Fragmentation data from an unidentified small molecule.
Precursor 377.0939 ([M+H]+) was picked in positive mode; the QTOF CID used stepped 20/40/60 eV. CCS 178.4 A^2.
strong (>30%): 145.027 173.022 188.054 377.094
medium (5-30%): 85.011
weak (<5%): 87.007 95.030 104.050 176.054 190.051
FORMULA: C19H15F3N2OS
SMILES: O=C(NCCc1csc(-c2ccccc2)n1)c1ccccc1C(F)(F)F
NAME: N-[2-(2-phenyl-1,3-thiazol-4-yl)ethyl]-2-(trifluoromethyl)benzamide
